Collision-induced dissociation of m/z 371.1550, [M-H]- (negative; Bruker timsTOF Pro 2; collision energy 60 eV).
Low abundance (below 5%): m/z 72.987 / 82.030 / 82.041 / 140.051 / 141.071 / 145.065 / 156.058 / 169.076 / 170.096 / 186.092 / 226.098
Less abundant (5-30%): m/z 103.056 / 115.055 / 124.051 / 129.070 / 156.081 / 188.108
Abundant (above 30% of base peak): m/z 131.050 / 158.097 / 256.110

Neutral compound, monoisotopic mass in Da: 372.1620
What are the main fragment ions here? 158.097 C11H12N-, 131.050 C9H7O-, 103.056 C8H7-
What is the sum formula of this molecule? C19H24N4O2S
Rings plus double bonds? 10
Top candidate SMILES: N1(C(=O)Nc2nnc(CCCC)s2)CCOC2(CCc3ccccc32)C1
